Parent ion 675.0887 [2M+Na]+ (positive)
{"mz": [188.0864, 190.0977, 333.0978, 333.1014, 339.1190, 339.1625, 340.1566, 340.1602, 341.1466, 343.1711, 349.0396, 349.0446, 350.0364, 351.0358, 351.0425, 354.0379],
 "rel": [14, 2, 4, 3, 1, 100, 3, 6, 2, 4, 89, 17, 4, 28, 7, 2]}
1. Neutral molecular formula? C14H15ClN2O3S
2. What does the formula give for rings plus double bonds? 8
3. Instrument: Bruker timsTOF Pro 2
4. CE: 20 eV
5. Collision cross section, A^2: 255.6
